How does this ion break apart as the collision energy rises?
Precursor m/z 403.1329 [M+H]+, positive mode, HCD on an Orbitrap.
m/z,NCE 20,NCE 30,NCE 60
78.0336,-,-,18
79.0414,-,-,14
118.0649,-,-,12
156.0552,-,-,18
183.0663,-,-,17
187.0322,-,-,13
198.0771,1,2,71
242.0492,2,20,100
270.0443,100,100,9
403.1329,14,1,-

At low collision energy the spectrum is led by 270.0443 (C12H8N5OS+); at high energy, 242.0492 (C11H8N5S+) takes over.
Top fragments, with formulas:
270.0443 C12H8N5OS+; 242.0492 C11H8N5S+; 198.0771 C10H8N5+; 118.0649 C8H8N+; 79.0414 C5H5N+; 78.0336 C5H4N+
Which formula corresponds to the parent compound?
C21H18N6OS
Translate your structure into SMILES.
O=C(CSc1nnc2ccc(-c3cccnc3)nn12)N1CCCc2ccccc21
